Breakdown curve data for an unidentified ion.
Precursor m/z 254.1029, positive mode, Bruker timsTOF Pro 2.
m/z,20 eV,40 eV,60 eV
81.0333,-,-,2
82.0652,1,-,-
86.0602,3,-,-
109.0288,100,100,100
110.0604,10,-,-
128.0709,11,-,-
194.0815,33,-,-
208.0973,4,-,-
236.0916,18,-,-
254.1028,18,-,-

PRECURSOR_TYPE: [M+H]+. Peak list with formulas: 236.0916 C12H14NO4+; 194.0815 C10H12NO3+; 128.0709 C6H10NO2+; 110.0604 C6H8NO+; 109.0288 C6H5O2+. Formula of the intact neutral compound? C12H15NO5. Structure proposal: Cc1ccc(C(=O)N2CCOC(CC(=O)O)C2)o1.
